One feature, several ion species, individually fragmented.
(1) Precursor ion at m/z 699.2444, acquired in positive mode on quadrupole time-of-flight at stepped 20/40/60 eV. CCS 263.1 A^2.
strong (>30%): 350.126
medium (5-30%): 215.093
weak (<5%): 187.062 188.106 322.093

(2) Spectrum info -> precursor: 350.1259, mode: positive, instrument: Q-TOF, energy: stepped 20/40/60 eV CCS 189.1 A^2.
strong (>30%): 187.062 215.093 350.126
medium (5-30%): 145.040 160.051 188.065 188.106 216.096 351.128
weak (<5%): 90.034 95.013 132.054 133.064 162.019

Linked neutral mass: 349.1186 from 699.2444 as [2M+H]+; 349.1186 from 350.1259 as [M+H]+
What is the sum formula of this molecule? C18H15N5O3. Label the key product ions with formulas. from the [M+H]+ precursor, 215.093 C11H11N4O+, 187.062 C9H7N4O+, 162.019 C8H4NO3+, 90.034 C6H4N+. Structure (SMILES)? CCn1cnnc1-c1cccc(NC(=O)c2cc(-c3ccco3)on2)c1. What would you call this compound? N-[3-(4-ethyl-4H-1,2,4-triazol-3-yl)phenyl]-5-(furan-2-yl)-1,2-oxazole-3-carboxamide.
